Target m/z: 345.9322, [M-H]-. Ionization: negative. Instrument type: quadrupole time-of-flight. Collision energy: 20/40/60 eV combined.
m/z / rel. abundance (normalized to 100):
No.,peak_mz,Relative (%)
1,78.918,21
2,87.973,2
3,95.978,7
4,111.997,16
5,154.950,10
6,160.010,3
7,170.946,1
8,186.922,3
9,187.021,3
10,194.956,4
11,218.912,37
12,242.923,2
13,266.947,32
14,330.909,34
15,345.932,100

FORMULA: C10H10BrN3O2S2
SMILES: CSc1c[nH]nc1NS(=O)(=O)c1ccc(Br)cc1
